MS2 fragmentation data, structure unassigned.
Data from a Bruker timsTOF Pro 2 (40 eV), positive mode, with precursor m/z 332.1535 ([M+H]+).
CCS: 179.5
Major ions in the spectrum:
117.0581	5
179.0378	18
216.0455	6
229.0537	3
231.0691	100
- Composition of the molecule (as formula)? C18H22ClN3O
- 2D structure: CCC(C)C(=O)N1CCCC1c1nc(-c2ccccc2Cl)c[nH]1
- Annotated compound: 1-{2-[4-(2-chlorophenyl)-1H-imidazol-2-yl]pyrrolidin-1-yl}-2-methylbutan-1-one
